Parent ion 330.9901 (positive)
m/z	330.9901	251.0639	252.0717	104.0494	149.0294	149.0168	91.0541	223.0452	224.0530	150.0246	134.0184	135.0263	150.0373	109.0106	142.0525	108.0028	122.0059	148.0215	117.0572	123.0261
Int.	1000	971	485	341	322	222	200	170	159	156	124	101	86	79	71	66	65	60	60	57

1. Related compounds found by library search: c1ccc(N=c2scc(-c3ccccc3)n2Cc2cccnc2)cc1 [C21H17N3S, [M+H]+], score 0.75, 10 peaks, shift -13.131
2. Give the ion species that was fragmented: [M+H]+
3. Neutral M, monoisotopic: 329.9826
4. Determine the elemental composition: C15H11BrN2S
5. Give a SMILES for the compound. c1(Nc2ccc(Br)cc2)nc(-c2ccccc2)cs1
6. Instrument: Orbitrap ID-X, MSn scans merged into one pseudo-MS2
7. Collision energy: NCE 20/40/45/60 merged
